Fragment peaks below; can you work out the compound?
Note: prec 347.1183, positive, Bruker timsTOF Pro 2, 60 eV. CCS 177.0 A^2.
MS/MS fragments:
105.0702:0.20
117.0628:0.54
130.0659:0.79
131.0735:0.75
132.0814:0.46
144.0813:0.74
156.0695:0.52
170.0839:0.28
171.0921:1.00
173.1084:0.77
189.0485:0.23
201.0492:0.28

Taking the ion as [M+H]+, the neutral mass is 347.1183 - 1.0073 = 346.1110 Da.
89 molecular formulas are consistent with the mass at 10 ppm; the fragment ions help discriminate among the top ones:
C11H13F3N8O2 -1.0 ppm, 100%
C14H12F2N8O +2.3 ppm, 100%
C16H18N4O3S +3.1 ppm, 100%
C14H20F2N4S2 +3.7 ppm, 96%
C14H15FN8S -4.1 ppm, 100%
C16H18N4O3S and C11H13F3N8O2 explain the fragments about equally well. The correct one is C16H18N4O3S (+3.1 ppm, RDBE 10).
Assigned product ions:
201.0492 C11H9N2S+, loss of C5H10N2O3
189.0485 C10H9N2S+, loss of C6H10N2O3
173.1084 C11H13N2+, loss of C5H6N2O3S
171.0921 C11H11N2+, loss of C5H8N2O3S
105.0702 C8H9+, loss of C8H10N4O3S
Fragment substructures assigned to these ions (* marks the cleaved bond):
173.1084 *c1nccn1-c1ccc(C)cc1C
171.0921 *c1nccn1-c1ccc(C)cc1C
105.0702 *c1ccc(C)cc1C
Record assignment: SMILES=CCc1nc(CS(=O)(=O)c2nccn2-c2ccc(C)cc2C)no1; formula=C16H18N4O3S
